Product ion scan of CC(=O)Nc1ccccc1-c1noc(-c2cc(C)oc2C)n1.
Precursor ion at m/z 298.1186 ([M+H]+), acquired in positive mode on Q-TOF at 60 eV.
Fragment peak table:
123.0445 100; 81.0343 43 C5H5O+; 118.0531 36 C7H6N2+; 91.0422 12 C6H5N+; 95.0500 12 C6H7O+; 90.0347 9 C6H4N+; 143.0610 8; 131.0608 4; 104.0499 3 C7H6N+; 102.0350 3 C7H4N+; 77.0395 3 C6H5+; 94.0420 2
